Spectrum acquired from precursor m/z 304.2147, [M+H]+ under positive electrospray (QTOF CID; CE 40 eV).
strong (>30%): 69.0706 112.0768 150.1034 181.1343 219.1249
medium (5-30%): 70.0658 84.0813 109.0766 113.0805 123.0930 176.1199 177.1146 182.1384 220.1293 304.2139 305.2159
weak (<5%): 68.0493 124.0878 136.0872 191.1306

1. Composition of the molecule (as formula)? C16H25N5O
2. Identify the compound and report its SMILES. Cc1cc(N2CCN(C(=O)N3CCCCC3)CC2)nc(C)n1
